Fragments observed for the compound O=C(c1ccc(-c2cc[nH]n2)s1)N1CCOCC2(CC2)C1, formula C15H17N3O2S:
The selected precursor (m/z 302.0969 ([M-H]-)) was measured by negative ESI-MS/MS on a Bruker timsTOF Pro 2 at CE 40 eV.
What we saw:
large (over 30%): 149.017 [C7H5N2S-] 302.098 [C15H16N3O2S-] | medium (5 to 30%): 91.029 91.032 147.001 [C7H3N2S-] 148.009 [C7H4N2S-] 148.023 [C8H6NS-]
Collision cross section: 176.7
